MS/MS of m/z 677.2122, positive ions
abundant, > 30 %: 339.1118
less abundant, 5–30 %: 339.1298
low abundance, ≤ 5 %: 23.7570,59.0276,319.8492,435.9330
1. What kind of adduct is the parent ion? [2M+H]+
2. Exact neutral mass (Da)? 338.1033
3. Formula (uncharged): C16H19ClN2O4
4. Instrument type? Bruker timsTOF Pro 2
5. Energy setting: 20 eV
6. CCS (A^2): 257.6
